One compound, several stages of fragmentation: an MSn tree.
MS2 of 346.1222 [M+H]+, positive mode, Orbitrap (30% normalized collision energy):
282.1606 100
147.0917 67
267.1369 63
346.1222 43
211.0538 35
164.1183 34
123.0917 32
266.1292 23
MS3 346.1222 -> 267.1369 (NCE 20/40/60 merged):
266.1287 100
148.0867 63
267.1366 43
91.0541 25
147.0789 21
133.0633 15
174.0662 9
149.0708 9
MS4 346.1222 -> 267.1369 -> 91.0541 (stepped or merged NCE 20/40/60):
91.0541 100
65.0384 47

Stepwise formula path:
C17H20N3O3S+ -(CH3O2S)-> C16H17N3O+ -(C9H10N3O)-> C7H7+
State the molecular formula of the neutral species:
C17H19N3O3S
Please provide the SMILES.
N1(C)c2cc(NC(=O)Cc3ccccc3)c(C)cc2N(C)S1(=O)=O
